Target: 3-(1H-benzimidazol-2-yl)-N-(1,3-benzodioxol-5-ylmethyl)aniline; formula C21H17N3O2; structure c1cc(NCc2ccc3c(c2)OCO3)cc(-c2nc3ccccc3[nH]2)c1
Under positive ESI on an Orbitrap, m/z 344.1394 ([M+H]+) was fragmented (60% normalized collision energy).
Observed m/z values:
strong (>30%): 135.043
medium (5-30%): 79.054 182.083 209.094 222.102
weak (<5%): 95.049 105.033
